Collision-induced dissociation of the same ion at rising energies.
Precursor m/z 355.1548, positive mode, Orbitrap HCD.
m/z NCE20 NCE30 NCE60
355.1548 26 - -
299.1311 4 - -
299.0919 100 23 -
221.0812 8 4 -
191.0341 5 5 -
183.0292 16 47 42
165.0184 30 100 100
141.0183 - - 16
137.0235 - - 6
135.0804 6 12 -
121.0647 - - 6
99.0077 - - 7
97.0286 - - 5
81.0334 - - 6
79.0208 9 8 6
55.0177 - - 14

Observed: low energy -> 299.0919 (C17H15O5+) base peak; high energy -> 165.0184 (C8H5O4+) base peak.
{"adduct": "[M+H]+", "formula": "C21H22O5", "class": "Flavans", "smiles": "COc1ccc(C2CC(=O)c3c(cc(O)c(CC=C(C)C)c3O)O2)cc1"}
